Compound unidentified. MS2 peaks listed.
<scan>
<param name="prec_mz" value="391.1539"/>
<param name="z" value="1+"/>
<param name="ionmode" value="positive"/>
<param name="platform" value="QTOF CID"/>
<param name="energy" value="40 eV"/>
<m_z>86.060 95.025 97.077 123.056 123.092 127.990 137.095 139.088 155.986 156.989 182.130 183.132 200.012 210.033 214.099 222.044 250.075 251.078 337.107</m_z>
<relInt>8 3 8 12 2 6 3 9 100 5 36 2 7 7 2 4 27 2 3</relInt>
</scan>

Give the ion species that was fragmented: [M+H]+
Elemental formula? C19H23ClN4O3
Suggested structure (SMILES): CCn1cc(C2CN(C(=O)c3cnc(OCC4CC4)c(Cl)c3)CCO2)cn1
